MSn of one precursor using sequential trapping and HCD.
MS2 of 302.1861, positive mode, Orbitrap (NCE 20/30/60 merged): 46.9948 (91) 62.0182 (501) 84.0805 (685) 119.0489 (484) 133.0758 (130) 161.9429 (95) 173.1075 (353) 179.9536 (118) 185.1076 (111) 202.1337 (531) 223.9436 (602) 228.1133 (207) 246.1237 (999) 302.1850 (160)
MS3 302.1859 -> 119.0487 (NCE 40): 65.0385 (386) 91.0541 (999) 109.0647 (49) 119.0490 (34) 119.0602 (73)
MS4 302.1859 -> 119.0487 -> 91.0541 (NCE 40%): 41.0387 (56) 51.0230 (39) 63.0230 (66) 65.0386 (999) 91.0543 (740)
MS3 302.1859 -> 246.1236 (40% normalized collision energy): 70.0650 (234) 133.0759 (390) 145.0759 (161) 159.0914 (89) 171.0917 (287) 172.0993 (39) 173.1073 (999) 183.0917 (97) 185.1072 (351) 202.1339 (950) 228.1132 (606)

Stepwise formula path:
C17H24N3O2+ -(C9H17N3O)-> C8H7O+ -(CO)-> C7H7+
C17H24N3O2+ -(C4H8)-> C13H16N3O2+
{"adduct": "[M+H]+", "formula": "C17H23N3O2", "smiles": "Cc1ccc(C(=O)N2CCN(C(=O)CN3CCCC3)C2)cc1"}
